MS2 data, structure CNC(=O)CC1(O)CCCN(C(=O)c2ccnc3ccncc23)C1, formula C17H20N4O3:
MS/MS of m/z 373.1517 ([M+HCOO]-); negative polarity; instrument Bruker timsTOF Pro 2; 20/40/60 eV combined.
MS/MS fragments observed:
327.144;0.11 254.094;1.00 236.082;0.04 226.097;0.03 184.050;0.07 143.062;0.03 143.059;0.02 129.047;0.27
